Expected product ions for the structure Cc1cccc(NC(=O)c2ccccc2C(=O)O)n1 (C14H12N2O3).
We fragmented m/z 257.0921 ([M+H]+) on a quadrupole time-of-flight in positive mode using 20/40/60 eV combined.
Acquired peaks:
149.0237 ; intensité 100 / 239.0818 ; intensité 92 /
109.0766 ; intensité 58 / 92.0501 ; intensité 35 /
121.0297 ; intensité 23 / 130.0299 ; intensité 17 /
257.0926 ; intensité 16 / 93.0340 ; intensité 16 /
65.0393 ; intensité 8 / 102.0343 ; intensité 7
